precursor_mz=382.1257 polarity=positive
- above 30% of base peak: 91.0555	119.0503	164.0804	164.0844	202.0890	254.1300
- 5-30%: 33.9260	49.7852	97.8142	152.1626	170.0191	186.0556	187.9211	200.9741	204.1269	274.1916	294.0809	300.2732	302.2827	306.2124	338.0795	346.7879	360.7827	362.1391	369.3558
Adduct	[M+H]+
Candidate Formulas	C19H18F3NO4 (-1.0 ppm), C12H24ClF3N3O3P (-3.1 ppm), C21H19NO6 (-7.4 ppm), C11H23ClF3N5O2S (-7.6 ppm), C19H19ClF3N3 (-9.3 ppm); 124 CHNOPSFCl formulas within 10 ppm
Formula	C19H18F3NO4
Fragments	254.1300 C17H18O2+
Smiles	c1c(OCC(O)COc2ccccc2C(F)(F)F)ccc2c1NC(=O)CC2
Name	7-{2-hydroxy-3-[2-(trifluoromethyl)phenoxy]propoxy}-1,2,3,4-tetrahydroquinolin-2-one
Instrument	Bruker timsTOF Pro 2
Collision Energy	40 eV
Ccs	261.2
